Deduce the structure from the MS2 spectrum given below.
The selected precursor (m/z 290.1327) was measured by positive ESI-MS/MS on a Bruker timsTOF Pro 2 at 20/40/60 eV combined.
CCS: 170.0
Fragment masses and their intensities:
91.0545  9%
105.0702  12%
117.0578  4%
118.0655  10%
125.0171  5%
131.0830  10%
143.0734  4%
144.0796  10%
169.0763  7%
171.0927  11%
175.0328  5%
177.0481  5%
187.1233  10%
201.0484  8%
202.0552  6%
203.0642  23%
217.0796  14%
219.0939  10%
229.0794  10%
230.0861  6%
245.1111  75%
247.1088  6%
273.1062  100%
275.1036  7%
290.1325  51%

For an [M+H]+ ion, the uncharged species has mass 290.1327 - 1.0073 = 289.1254 Da.
27 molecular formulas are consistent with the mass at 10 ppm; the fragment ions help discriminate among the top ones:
C15H19N3OS +1.9 ppm, 91%
C13H21FNO3P +3.9 ppm, 83%
C12H17F2N3O3 +5.6 ppm, 84%
In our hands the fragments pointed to C15H19N3OS: +1.9 ppm, RDBE 8.
Product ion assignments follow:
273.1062 C15H17N2OS+, loss of ammonia (H3N)
245.1111 C14H17N2S+, loss of formamide (or NH3 + CO) (CH3NO)
217.0796 C12H13N2S+, loss of C3H7NO
203.0642 C11H11N2S+, loss of C4H9NO
105.0702 C8H9+, loss of C7H11N3OS
Fragmentation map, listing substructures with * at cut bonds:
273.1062 *C(=O)C(C)Sc1nccn1-c1ccc(C(C)C)cc1
245.1111 *C(C)Sc1nccn1-c1ccc(C(C)C)cc1
217.0796 *Sc1nccn1-c1ccc(C(C)C)cc1
This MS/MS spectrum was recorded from c1cc(-n2ccnc2SC(C)C(N)=O)ccc1C(C)C, which has the formula C15H19N3OS.
